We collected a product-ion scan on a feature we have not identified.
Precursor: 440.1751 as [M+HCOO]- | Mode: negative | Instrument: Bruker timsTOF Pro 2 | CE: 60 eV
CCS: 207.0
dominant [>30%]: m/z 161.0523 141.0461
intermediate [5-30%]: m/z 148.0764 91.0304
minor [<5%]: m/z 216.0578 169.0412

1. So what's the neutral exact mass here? 395.1758
2. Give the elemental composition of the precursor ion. C22H23FN5O4-
3. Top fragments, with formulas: 161.0523 C9H6FN2-, 148.0764 C9H10NO-, 141.0461 C9H5N2-
4. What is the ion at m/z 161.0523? C9H6FN2-
5. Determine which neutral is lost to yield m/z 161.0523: C13H17N3O4
6. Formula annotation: C21H22FN5O2
7. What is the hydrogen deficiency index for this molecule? 13
8. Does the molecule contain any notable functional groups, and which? amide; urea; benzene ring; imidazole; aryl fluoride
9. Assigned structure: CN(C)C(=O)c1ccc(CNC(=O)NCc2ccc(-n3ccnc3)c(F)c2)cc1
